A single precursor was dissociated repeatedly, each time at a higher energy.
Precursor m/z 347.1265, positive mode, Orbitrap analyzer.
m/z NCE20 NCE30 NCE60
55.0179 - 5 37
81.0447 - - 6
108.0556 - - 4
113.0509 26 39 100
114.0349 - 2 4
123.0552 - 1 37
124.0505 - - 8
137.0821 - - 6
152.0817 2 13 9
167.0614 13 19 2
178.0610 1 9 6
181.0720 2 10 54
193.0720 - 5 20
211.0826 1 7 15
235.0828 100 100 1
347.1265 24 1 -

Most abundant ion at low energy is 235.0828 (C10H11N4O3+); at high energy it is 113.0509 (C5H6FN2+).
Question: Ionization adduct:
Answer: [M+H]+
Question: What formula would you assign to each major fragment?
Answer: 235.0828 C10H11N4O3+, 193.0720 C8H9N4O2+, 181.0720 C7H9N4O2+, 167.0614 C8H8FN2O+, 123.0552 C6H7N2O+, 113.0509 C5H6FN2+, 55.0179 C3H3O+
Question: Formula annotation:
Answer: C15H15FN6O3
Question: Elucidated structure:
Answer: Cn1c(=O)c2c(ncn2CCC(=O)Nc2ccncc2F)n(C)c1=O
